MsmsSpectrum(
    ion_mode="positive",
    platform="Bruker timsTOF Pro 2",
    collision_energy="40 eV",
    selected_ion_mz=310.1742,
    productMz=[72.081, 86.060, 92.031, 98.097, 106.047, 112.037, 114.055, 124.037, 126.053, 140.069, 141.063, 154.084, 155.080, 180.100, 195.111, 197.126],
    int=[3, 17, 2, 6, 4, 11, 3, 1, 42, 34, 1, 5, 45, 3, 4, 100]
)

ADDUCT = [M+H]+
NEUTRAL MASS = 309.1664
CANDIDATE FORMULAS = C13H22F3N3O2 (+1.7 ppm), C9H24N7O3P (-2.9 ppm), C16H21F2N3O (+5.4 ppm); 19 CHNOPSFCl formulas within 10 ppm
FORMULA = C13H22F3N3O2
FRAGMENTS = 197.126 C8H16F3N2+; 155.080 C5H10F3N2+; 140.069 C5H9F3N+; 126.053 C4H7F3N+; 86.060 C4H8NO+
SMILES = FC(F)(F)CN1CCN(C(=O)C(C)NC(C)=O)CC(C)C1
